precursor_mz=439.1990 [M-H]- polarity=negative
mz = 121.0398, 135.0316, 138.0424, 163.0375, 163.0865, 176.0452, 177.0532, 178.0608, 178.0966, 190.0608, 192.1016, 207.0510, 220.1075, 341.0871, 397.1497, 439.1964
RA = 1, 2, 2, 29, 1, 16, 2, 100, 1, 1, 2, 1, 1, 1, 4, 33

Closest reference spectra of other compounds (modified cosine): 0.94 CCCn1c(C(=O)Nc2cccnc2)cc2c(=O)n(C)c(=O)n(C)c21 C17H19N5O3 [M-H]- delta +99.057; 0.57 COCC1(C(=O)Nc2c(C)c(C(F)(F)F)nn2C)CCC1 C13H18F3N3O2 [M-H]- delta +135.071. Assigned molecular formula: C23H28N4O5. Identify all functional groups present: ester; amide; benzene ring; pyrimidine. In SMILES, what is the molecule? N(C(=O)c1cc2c(=O)n(C)c(=O)n(C)c2n1CCC)c1ccc(C(=O)OCCCC)cc1. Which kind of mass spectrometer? Orbitrap ID-X. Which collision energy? stepped or merged NCE 20/45/60.
